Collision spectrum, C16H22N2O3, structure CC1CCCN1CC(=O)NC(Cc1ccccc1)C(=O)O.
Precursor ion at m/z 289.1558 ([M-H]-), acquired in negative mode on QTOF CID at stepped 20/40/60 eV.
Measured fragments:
{"masses": [91.055,103.055,141.103,147.045,153.103,164.071,245.166,289.155],
 "heights": [5,6,7,19,4,61,2,100]}
CCS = 182.1
